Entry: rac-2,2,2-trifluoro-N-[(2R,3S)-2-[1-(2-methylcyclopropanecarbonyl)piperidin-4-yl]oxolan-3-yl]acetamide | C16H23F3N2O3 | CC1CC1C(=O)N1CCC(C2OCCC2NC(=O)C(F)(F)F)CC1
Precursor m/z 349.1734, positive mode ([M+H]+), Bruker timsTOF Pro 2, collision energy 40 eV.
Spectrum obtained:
strong (>30%): 267.132
medium (5-30%): 83.050 110.097 182.043
weak (<5%): 140.032 154.123 164.032
CCS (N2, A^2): 177.1
